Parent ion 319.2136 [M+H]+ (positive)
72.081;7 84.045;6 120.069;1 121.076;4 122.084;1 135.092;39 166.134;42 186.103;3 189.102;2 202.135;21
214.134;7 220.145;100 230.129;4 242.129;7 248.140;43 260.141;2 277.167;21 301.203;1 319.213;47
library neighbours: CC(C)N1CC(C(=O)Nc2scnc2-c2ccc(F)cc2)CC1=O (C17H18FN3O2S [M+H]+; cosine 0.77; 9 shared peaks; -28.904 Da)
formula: C17H26N4O2
rdbe: 7
smiles: CC(C)N1CC(C(=O)N(C)CC2CCn3ccnc3C2)CC1=O
instrument: Bruker timsTOF Pro 2
collision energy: 40 eV
ccs: 167.4
